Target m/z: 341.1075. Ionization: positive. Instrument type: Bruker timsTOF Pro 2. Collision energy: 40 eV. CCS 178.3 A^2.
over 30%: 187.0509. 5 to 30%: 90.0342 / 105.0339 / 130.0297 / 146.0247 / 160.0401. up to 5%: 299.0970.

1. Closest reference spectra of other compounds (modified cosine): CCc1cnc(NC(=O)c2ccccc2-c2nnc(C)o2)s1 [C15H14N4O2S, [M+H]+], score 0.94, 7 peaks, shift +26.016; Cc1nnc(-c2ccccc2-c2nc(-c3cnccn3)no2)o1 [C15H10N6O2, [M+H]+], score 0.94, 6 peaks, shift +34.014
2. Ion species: [M+H]+
3. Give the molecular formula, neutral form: C17H16N4O2S
4. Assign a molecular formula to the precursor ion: C17H17N4O2S+
5. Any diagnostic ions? 105.0339 = benzoyl
6. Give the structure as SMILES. Cc1nnc(-c2ccccc2C(=O)Nc2nc3c(s2)CCCC3)o1
